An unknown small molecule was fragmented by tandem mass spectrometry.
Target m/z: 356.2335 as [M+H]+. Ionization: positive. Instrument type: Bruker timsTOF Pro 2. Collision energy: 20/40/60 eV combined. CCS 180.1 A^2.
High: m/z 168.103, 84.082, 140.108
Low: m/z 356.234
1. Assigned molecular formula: C21H29N3O2
2. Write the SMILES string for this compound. CCC(=O)N1CCCCC1C(=O)N1CCCN2c3ccccc3CC2C1
